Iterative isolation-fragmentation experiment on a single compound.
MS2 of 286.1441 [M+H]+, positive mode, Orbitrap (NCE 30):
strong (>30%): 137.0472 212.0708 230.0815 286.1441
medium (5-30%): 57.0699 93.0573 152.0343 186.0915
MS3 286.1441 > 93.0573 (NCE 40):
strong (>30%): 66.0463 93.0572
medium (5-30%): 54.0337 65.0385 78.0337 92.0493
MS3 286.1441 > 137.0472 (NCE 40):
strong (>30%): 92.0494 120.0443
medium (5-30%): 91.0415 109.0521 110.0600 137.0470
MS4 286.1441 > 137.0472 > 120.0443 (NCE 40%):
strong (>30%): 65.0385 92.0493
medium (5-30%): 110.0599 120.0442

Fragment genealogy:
C17H20NO3+ -(C11H13O3)-> C6H7N+
C17H20NO3+ -(C10H13O)-> C7H7NO2+ -(HO)-> C7H6NO+
- Elemental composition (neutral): C17H19NO3
- Resolved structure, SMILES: CCCCNc1cc(C(=O)O)ccc1Oc1ccccc1
